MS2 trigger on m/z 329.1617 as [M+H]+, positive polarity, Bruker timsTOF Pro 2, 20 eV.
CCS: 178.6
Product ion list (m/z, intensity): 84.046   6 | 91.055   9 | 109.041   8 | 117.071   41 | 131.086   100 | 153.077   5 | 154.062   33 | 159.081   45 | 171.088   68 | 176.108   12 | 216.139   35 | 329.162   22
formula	C17H20N4O3
smiles	CC(C)(NC(=O)CC1CC1c1ccccc1)c1noc(C(N)=O)n1
